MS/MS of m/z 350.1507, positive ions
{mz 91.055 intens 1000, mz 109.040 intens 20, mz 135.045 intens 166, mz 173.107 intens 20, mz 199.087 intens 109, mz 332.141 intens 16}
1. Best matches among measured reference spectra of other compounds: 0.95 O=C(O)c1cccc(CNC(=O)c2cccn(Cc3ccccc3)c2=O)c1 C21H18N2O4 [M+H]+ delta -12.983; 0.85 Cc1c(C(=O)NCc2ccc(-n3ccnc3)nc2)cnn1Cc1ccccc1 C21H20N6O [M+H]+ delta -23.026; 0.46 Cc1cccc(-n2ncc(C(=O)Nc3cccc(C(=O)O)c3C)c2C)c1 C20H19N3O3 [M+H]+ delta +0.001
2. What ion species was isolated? [M+H]+
3. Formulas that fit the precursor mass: C20H19N3O3 (+2.2 ppm), C19H24ClNO3 (-3.0 ppm), C11H22F3N3O6 (-7.6 ppm), C10H20ClF4N7 (+8.4 ppm), C18H18F3N3O (+9.2 ppm); 64 CHNOPSFCl formulas within 10 ppm
4. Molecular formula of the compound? C20H19N3O3
5. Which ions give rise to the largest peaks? 199.087 C12H11N2O+; 135.045 C8H7O2+; 91.055 C7H7+
6. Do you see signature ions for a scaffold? 91.055 = benzyl/tropylium
7. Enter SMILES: Cc1c(C(=O)NCc2cccc(C(=O)O)c2)cnn1Cc1ccccc1
8. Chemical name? 3-{[(1-benzyl-5-methyl-1H-pyrazol-4-yl)formamido]methyl}benzoic acid
9. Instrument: Bruker timsTOF Pro 2
10. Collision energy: 40 eV
11. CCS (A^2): 190.5
